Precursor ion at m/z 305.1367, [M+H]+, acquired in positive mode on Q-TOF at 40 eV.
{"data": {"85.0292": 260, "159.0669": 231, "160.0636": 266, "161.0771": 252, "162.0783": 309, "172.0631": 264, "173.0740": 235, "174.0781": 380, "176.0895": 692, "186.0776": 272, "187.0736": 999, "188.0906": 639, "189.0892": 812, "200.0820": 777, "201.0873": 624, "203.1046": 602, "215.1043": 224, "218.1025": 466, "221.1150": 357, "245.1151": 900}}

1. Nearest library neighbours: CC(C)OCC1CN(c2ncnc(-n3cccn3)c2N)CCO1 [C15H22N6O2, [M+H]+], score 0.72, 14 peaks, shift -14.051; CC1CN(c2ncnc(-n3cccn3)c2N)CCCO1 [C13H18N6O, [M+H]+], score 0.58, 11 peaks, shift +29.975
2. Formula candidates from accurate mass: C12H20F4O4 (-1.1 ppm), C13H16N6O3 (+3.4 ppm), C12H23F3O3S (-8.5 ppm); 38 CHNOPSFCl formulas within 10 ppm
3. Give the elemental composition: C13H16N6O3
4. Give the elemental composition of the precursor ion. C13H17N6O3+
5. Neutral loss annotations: C2H4O2 (acetic acid) to 245.1151
6. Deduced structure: Nc1c(N2CCOC(CC(=O)O)C2)ncnc1-n1cccn1
